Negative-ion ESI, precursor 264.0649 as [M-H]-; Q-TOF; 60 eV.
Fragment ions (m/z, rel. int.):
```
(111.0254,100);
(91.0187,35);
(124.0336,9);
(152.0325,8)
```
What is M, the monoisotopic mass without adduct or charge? 265.0726
Precursor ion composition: C11H10F4NO2-
What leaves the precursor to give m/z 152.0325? C6H5FO
Formula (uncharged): C11H11F4NO2
What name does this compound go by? 2-(4-fluorophenoxy)-N-(2,2,2-trifluoroethyl)propanamide
Inferred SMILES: CC(Oc1ccc(F)cc1)C(=O)NCC(F)(F)F
